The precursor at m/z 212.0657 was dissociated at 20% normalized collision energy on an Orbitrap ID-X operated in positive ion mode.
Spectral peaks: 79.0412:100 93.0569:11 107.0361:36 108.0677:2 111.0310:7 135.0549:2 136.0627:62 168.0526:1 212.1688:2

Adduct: [M+H]+
Formula: C8H9N3O4
Name: Nicorandil
Smiles: O=C(NCCO[N+](=O)[O-])c1cccnc1
